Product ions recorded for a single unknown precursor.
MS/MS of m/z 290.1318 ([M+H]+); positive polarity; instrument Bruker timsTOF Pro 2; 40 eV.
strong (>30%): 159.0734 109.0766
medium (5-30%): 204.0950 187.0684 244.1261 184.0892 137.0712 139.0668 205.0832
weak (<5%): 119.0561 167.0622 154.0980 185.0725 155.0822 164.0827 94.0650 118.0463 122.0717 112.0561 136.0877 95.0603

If [M+H]+ is correct, the neutral compound is 290.1318 - 1.0073 = 289.1245 Da.
Within 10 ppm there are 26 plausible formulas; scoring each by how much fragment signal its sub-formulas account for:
C13H21FNO3P +0.7 ppm, 97%
C12H17F2N3O3 +2.5 ppm, 97%
C10H14F3N7 -6.1 ppm, 92%
Candidate C12H17F2N3O3 preferred (+2.5 ppm, RDBE 5); candidates such as C13H21FNO3P achieve the same coverage only with more heteroatom kinds.
Formulas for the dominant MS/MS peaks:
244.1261 C11H16F2N3O+, loss of formic acid (or H2O + CO) (CH2O2)
204.0950 C8H12F2N3O+, loss of C4H6O2
187.0684 C8H9F2N2O+, loss of C4H9NO2
159.0734 C7H9F2N2+, loss of C5H9NO3
139.0668 C7H8FN2+, loss of C5H10FNO3
137.0712 C7H9N2O+, loss of C5H9F2NO2
109.0766 C6H9N2+, loss of C6H9F2NO3
Annotated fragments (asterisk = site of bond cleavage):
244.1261 *C(C)(C)NC(=O)Cc1c(C)nn(C(F)F)c1C
204.0950 *NC(=O)Cc1c(C)nn(C(F)F)c1C
187.0684 *C(=O)Cc1c(C)nn(C(F)F)c1C
159.0734 *Cc1c(C)nn(C(F)F)c1C
Confirmed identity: 2-{2-[1-(difluoromethyl)-3,5-dimethyl-1H-pyrazol-4-yl]acetamido}-2-methylpropanoic acid, C12H17F2N3O3, Cc1nn(C(F)F)c(C)c1CC(=O)NC(C)(C)C(=O)O
Exact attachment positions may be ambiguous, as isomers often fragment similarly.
